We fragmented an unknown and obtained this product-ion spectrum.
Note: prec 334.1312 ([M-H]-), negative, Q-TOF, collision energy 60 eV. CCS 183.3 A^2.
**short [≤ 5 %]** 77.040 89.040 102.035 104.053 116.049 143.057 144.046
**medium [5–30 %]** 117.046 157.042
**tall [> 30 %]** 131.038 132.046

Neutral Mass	335.1382
Precursor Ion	C18H16N5O2-
Fragments	144.046 C9H6NO-; 132.046 C8H6NO-
Formula	C18H17N5O2
Smiles	OC(COc1cccc2[nH]ccc12)Cn1nnc(-c2ccccc2)n1
